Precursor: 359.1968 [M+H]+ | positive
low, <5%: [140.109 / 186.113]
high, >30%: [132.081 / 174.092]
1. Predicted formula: C20H26N2O4
2. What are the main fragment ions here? 174.092 C11H12NO+, 132.081 C9H10N+
3. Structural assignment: CC(=O)N1CCc2ccccc2C1CC(=O)N1CC(C(=O)O)CC1(C)C
4. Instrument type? Bruker timsTOF Pro 2
5. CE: 40 eV
6. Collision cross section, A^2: 186.0
